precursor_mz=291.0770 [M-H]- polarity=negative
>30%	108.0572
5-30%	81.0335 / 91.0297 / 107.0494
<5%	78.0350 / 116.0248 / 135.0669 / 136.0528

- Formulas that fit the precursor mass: C12H13ClN6O (+1.2 ppm), C12H12F4N2O2 (+2.7 ppm), C15H17O4P (-7.4 ppm); 46 CHNOPSFCl formulas within 10 ppm
- Formula: C12H13ClN6O
- Give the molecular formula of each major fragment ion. 135.0669 C6H7N4-, 108.0572 C5H6N3-, 91.0297 C5H3N2-
- What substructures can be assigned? amide, pyridine, pyrrolidine, aryl chloride
- What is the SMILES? NC(=O)c1cnc(N2CCC(c3nnc[nH]3)C2)c(Cl)c1
- Instrument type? Bruker timsTOF Pro 2
- Which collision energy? 60 eV
- Collision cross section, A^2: 167.6
